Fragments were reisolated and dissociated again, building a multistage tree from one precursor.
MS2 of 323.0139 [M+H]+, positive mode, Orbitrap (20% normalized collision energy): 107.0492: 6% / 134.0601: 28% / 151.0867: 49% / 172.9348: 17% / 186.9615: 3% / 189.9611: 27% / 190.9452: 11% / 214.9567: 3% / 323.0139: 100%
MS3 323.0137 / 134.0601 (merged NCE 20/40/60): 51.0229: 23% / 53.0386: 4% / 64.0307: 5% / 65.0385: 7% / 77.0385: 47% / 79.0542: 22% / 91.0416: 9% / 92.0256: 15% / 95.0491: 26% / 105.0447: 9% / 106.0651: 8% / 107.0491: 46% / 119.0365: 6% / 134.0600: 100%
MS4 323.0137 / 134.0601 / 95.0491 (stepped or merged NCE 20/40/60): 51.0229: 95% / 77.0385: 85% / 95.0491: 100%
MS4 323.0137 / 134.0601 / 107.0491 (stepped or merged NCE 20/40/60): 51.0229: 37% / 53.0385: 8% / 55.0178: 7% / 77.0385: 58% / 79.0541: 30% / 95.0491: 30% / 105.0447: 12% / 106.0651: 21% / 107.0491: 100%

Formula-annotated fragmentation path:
C12H12BrN4O2+, minus C4H4BrN3O gives C8H8NO+, minus C2HN gives C6H7O+
C12H12BrN4O2+, minus C4H4BrN3O gives C8H8NO+, minus CHN gives C7H7O+
{"formula": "C12H11BrN4O2", "smiles": "COc1ccccc1C=NNC(=O)c1[nH]ncc1Br"}
